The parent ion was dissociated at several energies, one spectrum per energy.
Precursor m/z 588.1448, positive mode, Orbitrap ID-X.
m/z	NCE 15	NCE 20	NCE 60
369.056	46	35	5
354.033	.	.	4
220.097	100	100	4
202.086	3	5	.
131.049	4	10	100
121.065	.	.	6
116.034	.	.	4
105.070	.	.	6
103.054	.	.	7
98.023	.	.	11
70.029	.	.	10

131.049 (C9H7O+) becomes the base peak at high energy, while 220.097 (C12H14NO3+) holds that role at low energy.
Which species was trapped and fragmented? [M+H]+
Annotate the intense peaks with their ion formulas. 369.056 C20H15Cl2N2O+; 220.097 C12H14NO3+; 131.049 C9H7O+; 98.023 C4H4NO2+; 70.029 C3H4NO+
Molecular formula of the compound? C32H27Cl2N3O4
Which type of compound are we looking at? Pyrazoles
Propose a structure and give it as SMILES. COc1ccc2cc(-c3cc(-c4cc(Cl)cc(Cl)c4)nn3C(C)c3ccc(C(=O)NCCC(=O)O)cc3)ccc2c1
